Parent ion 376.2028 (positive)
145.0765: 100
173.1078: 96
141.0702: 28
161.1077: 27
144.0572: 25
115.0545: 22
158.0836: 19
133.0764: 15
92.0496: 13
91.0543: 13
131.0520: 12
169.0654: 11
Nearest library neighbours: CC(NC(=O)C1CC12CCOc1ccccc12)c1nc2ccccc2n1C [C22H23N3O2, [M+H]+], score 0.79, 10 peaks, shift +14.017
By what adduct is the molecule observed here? [M+H]+
Formula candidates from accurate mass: C23H25N3O2 (+2.3 ppm), C22H30ClNO2 (-2.6 ppm), C18H26ClN7 (+4.5 ppm); 60 CHNOPSFCl formulas within 10 ppm
Formula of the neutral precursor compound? C23H25N3O2
Key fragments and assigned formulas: 173.1078 C11H13N2+; 161.1077 C10H13N2+; 145.0765 C9H9N2+; 141.0702 C11H9+; 115.0545 C9H7+
SMILES: CCn1c(CCNC(=O)C2CC23CCOc2ccccc23)nc2ccccc21
MS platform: Bruker timsTOF Pro 2
Energy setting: 60 eV
CCS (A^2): 195.1
